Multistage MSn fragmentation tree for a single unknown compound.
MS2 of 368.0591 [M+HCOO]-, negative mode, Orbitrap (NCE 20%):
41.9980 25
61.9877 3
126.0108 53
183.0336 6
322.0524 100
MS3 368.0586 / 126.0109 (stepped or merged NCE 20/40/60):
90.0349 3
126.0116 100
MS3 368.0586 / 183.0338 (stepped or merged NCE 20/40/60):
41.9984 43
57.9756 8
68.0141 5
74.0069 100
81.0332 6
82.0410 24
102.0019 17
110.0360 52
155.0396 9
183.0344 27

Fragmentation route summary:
C14H15ClN5O3S-, minus C8H10N4O3S gives C6H5ClN-
C14H15ClN5O3S-, minus C6H7N3O2S gives C8H8ClN2O-
1. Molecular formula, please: C13H14ClN5OS
2. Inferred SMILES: Cc1nnc(N2CC(NC(=O)Nc3cccc(Cl)c3)C2)s1
3. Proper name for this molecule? 1-(3-Chlorophenyl)-3-[1-(5-methyl-1,3,4-thiadiazol-2-yl)azetidin-3-yl]urea
